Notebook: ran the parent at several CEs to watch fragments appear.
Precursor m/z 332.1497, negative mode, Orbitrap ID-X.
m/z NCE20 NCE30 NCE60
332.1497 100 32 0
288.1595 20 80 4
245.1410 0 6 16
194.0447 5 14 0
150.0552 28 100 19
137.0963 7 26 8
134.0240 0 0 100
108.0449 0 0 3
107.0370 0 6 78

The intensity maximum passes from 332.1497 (C18H22NO5-) at low energy to 134.0240 (C7H4NO2-) at high energy.
1. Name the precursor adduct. [M-H]-
2. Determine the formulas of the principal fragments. 288.1595 C17H22NO3-, 194.0447 C9H8NO4-, 150.0552 C8H8NO2-, 137.0963 C9H13O-, 134.0240 C7H4NO2-, 107.0370 C6H5NO-
3. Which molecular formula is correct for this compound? C18H23NO5
4. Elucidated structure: CC(=O)Oc1ccc(NC(=O)CCC2CCCCC2)c(C(=O)O)c1
